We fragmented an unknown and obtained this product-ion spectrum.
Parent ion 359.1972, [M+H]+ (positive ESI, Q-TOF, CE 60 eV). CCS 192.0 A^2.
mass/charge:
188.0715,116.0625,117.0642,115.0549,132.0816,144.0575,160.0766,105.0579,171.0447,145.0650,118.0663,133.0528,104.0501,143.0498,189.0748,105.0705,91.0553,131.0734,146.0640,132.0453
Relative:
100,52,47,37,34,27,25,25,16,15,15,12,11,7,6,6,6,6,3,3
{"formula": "C20H26N2O4", "smiles": "CC1CN(C(=O)c2ccc3c(c2)CCCC(=O)N3)CC2(CCOCC2)O1"}
